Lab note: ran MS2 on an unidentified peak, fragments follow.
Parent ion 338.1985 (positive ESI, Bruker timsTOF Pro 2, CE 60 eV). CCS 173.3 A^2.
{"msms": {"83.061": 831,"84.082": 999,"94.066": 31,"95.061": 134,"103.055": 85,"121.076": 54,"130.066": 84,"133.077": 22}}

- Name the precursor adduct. [M+H]+
- Neutral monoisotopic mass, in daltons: 337.1903
- What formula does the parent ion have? C19H24N5O+
- Determine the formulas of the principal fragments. 130.066 C9H8N+, 103.055 C8H7+, 95.061 C5H7N2+, 84.082 C5H10N+, 83.061 C4H7N2+
- Fragment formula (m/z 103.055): C8H7+
- Fragment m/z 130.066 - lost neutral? C10H16N4O
- Substructure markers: 84.082 = tetrahydropyridinium (piperidine type)
- Which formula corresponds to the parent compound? C19H23N5O
- Number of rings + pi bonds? 11
- Notes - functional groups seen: nitrile; urea; benzene ring; piperidine; pyrazole
- Inferred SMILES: N1(C(=O)NCCc2cccc(C#N)c2)CCCCC1c1ccnn1C
